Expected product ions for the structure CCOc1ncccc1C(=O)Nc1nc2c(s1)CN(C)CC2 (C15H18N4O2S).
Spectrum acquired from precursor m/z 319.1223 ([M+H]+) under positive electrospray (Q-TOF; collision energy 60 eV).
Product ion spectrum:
strong (>30%): 122.024 94.029
medium (5-30%): 150.055 124.040
weak (<5%): 104.050 80.050 78.034
